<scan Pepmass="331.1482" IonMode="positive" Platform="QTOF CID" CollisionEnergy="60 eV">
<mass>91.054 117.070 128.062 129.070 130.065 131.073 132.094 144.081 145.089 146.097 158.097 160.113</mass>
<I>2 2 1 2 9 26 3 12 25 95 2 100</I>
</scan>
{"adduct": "[M+H]+", "formula": "C18H22N2O2S", "name": "2-[(5,7-dimethyl-1,2,3,4-tetrahydroquinolin-1-yl)methyl]benzene-1-sulfonamide", "smiles": "Cc1cc(C)c2c(c1)N(Cc1ccccc1S(N)(=O)=O)CCC2"}
